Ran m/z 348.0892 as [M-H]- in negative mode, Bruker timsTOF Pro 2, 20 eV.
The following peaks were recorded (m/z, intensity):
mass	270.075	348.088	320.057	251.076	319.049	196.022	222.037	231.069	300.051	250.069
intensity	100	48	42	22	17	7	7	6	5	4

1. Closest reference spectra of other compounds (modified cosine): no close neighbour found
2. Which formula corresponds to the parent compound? C15H18F3NO3S
3. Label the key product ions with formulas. 320.057 C13H13F3NO3S-; 319.049 C13H12F3NO3S-; 270.075 C13H11F3NO2-; 222.037 C11H6F2NO2-; 196.022 C9H4F2NO2-
4. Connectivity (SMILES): O=S(CC)C1CCCCC1NC(=O)c1cc(F)c(F)c(O)c1F
